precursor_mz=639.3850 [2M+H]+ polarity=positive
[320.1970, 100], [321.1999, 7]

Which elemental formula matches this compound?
C17H25N3O3
Fragment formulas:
320.1970 C17H26N3O3+
Rings/DBs:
7
MS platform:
Bruker timsTOF Pro 2
Energy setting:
20 eV
CCS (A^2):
248.6
